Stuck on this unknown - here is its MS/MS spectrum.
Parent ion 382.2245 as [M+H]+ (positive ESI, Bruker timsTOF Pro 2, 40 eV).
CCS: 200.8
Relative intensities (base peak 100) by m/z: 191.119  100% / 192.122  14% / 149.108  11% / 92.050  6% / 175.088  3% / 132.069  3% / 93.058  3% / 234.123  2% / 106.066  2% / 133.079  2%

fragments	191.119 C11H15N2O+; 175.088 C10H11N2O+; 149.108 C9H13N2+; 132.069 C8H8N2+; 92.050 C6H6N+
formula	C21H27N5O2
rdbe	11
smiles	n1cc(CNC(=O)N(Cc2ccccn2)C2CC2)ccc1N1CCOC(C)C1
